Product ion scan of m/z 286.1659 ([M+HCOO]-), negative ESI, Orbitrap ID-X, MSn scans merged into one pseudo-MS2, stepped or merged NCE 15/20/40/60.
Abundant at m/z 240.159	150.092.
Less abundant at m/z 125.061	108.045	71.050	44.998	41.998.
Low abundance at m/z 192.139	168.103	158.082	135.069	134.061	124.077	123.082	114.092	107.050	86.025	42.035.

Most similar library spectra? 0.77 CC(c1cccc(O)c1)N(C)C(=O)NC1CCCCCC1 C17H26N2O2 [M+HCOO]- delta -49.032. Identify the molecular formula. C13H23NO3. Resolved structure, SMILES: CC=CC=C(C)C(=O)NC(CO)C(C)(O)CC.
